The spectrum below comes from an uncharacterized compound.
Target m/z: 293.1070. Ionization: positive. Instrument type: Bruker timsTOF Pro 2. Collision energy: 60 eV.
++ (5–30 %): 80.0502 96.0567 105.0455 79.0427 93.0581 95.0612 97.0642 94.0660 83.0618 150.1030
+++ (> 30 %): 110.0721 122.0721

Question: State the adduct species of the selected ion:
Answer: [M+H]+
Question: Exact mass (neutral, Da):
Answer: 292.0994
Question: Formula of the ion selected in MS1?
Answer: C13H17N4O2S+
Question: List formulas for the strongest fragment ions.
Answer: 122.0721 C6H8N3+; 110.0721 C5H8N3+; 105.0455 C6H5N2+; 96.0567 C4H6N3+; 95.0612 C5H7N2+; 93.0581 C6H7N+; 80.0502 C5H6N+; 79.0427 C5H5N+
Question: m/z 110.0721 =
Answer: C5H8N3+
Question: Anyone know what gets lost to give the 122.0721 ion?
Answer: C7H9NO2S
Question: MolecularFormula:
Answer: C13H16N4O2S
Question: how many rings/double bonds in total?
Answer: 8
Question: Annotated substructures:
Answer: aniline nitrogen; sulfonamide; pyridine; pyrazole
Question: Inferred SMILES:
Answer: O=S(=O)(Nc1cc(C2CCCC2)[nH]n1)c1cccnc1
Question: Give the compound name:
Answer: N-(5-cyclopentyl-1H-pyrazol-3-yl)pyridine-3-sulfonamide
